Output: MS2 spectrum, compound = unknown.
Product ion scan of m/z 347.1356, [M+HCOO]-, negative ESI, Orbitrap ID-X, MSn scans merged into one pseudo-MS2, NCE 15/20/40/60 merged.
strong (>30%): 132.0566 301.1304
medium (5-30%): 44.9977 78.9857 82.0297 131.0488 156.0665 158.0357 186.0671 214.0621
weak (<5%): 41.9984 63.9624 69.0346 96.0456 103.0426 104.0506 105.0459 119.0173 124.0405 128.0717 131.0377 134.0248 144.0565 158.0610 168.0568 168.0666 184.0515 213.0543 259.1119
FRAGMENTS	301.1304 C15H17N4O3-, 214.0621 C11H8N3O2-, 186.0671 C10H8N3O-, 156.0665 C7H10NO3-, 132.0566 C7H6N3-
FORMULA	C15H18N4O3
RDBE	9
GROUPS	amide, lactam, methoxy, benzene ring, pyrazole
SMILES	COCCN1CC(C(=O)Nc2ccc3[nH]ncc3c2)CC1=O
